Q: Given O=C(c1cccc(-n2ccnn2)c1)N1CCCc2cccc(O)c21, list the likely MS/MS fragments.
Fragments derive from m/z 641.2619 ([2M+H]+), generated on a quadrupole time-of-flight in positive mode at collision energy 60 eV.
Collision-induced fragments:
116.048 15 C8H6N+
144.044 100 C9H6NO+
145.053 4
145.064 4 C10H9O+
172.051 26 C9H6N3O+
321.135 47 C18H17N4O2+
Collision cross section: 245.8
